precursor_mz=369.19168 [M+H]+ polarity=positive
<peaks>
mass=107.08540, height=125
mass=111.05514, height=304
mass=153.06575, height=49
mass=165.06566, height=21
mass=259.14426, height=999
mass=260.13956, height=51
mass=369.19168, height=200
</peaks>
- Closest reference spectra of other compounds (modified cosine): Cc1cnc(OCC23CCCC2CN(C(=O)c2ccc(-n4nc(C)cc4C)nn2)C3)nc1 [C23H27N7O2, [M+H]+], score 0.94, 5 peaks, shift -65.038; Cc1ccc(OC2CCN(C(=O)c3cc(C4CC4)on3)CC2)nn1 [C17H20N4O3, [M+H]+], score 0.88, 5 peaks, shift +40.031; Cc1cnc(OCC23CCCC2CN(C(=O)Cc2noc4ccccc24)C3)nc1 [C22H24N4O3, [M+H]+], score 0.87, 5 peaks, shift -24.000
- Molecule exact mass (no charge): 368.1848
- Which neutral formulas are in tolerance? C20H32O2S2 (+0.1 ppm), C20H24N4O3 (-1.2 ppm), C19H32Cl2F2 (-1.4 ppm), C19H28O7 (+2.4 ppm), C14H29ClN4O5 (+4.8 ppm); 30 CHNOPSFCl formulas within 5 ppm
- Deduce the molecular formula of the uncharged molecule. C20H24N4O3
- Assign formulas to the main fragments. 260.13956 C14H18N3O2+, 259.14426 C15H19N2O2+, 153.06575 C7H9N2O2+, 111.05514 C5H7N2O+, 107.08540 C8H11+
- Notes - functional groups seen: amide, pyrrolidine, pyrimidine
- Chemical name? 2-{[2-(5-cyclopropyl-1,2-oxazole-3-carbonyl)-octahydrocyclopenta[c]pyrrol-3a-yl]methoxy}-5-methylpyrimidine
- Structure, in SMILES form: Cc1cnc(OCC23CCCC2CN(C(=O)c2cc(C4CC4)on2)C3)nc1
- Instrument: Orbitrap ID-X
- Which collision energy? NCE 20
